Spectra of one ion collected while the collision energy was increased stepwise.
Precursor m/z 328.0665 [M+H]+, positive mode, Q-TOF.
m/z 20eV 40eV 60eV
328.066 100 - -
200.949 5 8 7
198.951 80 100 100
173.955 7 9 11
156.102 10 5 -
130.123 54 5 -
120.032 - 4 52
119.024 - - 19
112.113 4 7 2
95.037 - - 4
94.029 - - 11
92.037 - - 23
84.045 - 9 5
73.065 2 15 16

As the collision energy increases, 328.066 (C13H19BrN3O2+) gives way to 198.951 (C6H4BrN2O+) as the dominant ion.
1. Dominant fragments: 198.951 C6H4BrN2O+, 156.102 C8H14NO2+, 130.123 C7H16NO+, 120.032 C6H4N2O+, 119.024 C6H3N2O+, 94.029 C5H4NO+, 92.037 C5H4N2+, 73.065 C4H9O+
2. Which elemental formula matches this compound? C13H18BrN3O2
3. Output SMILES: c1nccc(NC(=O)N2CC(C)OC(C)(C)C2)c1Br
4. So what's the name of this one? N-(3-bromopyridin-4-yl)-2,2,6-trimethylmorpholine-4-carboxamide
